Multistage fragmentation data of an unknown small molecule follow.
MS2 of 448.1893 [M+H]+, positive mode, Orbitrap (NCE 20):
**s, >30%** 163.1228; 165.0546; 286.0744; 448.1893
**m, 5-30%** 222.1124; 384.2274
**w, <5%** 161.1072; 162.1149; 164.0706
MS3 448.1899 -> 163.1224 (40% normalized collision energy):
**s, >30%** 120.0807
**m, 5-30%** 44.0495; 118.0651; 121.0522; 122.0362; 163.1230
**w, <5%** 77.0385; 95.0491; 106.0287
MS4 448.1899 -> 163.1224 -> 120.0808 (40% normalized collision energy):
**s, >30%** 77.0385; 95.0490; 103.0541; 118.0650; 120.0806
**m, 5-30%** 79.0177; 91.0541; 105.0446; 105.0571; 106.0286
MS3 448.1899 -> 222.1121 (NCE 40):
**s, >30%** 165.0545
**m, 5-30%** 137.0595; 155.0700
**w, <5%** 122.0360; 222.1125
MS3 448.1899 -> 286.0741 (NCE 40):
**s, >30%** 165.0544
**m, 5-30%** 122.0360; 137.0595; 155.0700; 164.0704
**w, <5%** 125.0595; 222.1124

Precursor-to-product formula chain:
C22H30N3O5S+ -(C12H15NO5S)-> C10H15N2+ -(C2H5N)-> C8H10N+
C22H30N3O5S+ -(C10H14N2O2S)-> C12H16NO3+
C22H30N3O5S+ -(C10H14N2)-> C12H16NO5S+
formula: C22H29N3O5S
smiles: COc1cc(OC)cc(C(=O)NCCCS(=O)(=O)N2CCN(c3ccccc3)CC2)c1
